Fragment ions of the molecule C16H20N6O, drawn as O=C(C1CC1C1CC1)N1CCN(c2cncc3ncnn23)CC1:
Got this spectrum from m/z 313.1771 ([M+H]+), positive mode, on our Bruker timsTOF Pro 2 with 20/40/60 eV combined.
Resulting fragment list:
m=79.054;h=26 C6H7+,m=81.070;h=45 C6H9+,m=109.052;h=11,m=109.065;h=11 C7H9O+,m=122.061;h=16 C7H8NO+,m=162.079;h=9,m=178.122;h=9 C11H16NO+,m=205.120;h=81 C9H13N6+,m=313.177;h=100 C16H21N6O+
